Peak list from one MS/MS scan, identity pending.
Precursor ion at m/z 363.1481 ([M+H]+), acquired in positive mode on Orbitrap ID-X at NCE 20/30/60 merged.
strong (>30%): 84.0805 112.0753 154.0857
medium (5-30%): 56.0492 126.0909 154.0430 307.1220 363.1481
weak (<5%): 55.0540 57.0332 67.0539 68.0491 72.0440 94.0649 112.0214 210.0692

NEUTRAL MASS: 362.1413
PRECURSOR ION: C17H23N4O3S+
FRAGMENTS: 154.0857 C8H12NO2+, 112.0753 C6H10NO+, 84.0805 C5H10N+
DIAGNOSTIC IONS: 84.0805 = tetrahydropyridinium (piperidine type)
FORMULA: C17H22N4O3S
RDBE: 9
GROUPS: amide, piperidine, thiophene
SMILES: CCc1nnc(-c2cc(NC(=O)C3CCN(C(C)=O)CC3)c(C)s2)o1
NAME: 1-ACETYL-N-[5-(5-ETHYL-1,3,4-OXADIAZOL-2-YL)-2-METHYLTHIOPHEN-3-YL]PIPERIDINE-4-CARBOXAMIDE
